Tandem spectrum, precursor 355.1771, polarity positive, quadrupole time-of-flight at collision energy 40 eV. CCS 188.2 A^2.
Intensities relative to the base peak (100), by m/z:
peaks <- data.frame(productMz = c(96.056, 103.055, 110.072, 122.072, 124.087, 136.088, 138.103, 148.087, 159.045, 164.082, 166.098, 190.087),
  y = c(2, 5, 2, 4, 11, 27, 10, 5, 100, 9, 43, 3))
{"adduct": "[M+H]+", "formula": "C19H22N4O3", "smiles": "Cc1n[nH]c(C2CCOC2CN(C)C(=O)c2oc3ccccc3c2C)n1"}
